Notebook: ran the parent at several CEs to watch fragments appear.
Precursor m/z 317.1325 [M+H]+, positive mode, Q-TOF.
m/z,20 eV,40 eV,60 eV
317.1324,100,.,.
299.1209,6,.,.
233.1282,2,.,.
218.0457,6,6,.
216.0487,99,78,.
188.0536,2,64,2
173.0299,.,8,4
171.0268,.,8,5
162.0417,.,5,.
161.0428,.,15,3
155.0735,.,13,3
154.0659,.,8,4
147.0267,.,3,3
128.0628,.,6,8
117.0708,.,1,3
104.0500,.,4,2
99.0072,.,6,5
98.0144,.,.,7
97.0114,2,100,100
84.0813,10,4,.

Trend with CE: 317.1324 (C17H21N2O2S+) dominant early, 97.0114 (C5H5S+) dominant late.
Formula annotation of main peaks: 216.0487 C12H10NOS+; 188.0536 C11H10NS+; 155.0735 C11H9N+; 97.0114 C5H5S+. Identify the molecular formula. C17H20N2O2S. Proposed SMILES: c1cc(CNc2cccc(C(=O)N3CCCC(O)C3)c2)cs1.
